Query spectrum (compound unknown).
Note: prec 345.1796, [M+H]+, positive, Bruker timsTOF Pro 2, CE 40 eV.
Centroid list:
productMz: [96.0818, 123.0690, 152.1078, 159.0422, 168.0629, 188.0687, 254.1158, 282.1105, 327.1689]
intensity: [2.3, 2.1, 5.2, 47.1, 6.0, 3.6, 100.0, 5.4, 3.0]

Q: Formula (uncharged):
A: C17H23F3N2O2
Q: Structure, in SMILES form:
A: CN(C)C(=O)CC1(O)CCCN(Cc2ccccc2C(F)(F)F)C1
